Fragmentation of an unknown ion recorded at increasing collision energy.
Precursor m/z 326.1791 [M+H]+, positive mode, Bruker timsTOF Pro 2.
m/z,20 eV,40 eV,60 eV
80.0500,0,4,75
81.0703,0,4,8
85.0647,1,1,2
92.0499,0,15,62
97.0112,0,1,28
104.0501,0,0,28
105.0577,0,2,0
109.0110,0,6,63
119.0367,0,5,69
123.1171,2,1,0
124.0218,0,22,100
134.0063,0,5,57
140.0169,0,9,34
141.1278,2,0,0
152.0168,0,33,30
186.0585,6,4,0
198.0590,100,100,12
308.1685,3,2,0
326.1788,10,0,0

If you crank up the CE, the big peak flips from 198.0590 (C9H12NO2S+) to 124.0218 (C6H6NS+).
Write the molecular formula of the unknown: C17H27NO3S. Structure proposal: CC(C)(C)C1OCCC1CNc1ccccc1S(=O)(=O)CC.
